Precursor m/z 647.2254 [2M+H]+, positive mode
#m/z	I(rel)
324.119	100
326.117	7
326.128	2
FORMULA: C15H18FN3O2S
RDBE: 8
INSTRUMENT: Bruker timsTOF Pro 2
COLLISION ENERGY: 20 eV
CCS: 233.5
